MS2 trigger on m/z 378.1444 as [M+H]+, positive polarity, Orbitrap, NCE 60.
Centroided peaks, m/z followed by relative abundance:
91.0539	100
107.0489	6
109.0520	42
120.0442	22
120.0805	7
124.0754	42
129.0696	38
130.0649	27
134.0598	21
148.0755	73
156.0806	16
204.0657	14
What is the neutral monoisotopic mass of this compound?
377.1376
Parent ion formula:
C21H20N3O4+
Assign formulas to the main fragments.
148.0755 C9H10NO+, 124.0754 C7H10NO+, 91.0539 C7H7+
Neutral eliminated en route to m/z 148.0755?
C12H10N2O3
Molecular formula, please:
C21H19N3O4
Assign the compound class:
Amino acids, peptides, and analogues
Which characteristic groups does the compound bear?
amide; lactam; benzene ring
Give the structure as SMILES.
c1ccccc1Cc1cc(C(=O)NC2COc3ccccc3N(C)C2=O)no1
